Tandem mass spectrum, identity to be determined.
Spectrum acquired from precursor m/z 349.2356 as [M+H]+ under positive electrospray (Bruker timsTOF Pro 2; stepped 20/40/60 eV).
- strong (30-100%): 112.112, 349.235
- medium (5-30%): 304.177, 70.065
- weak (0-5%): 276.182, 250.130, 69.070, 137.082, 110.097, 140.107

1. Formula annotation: C17H28N6O2
2. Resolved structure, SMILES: Cc1nnc2n1CC(C(=O)N(C)C)N(C(=O)CN1CCC(C)CC1)C2
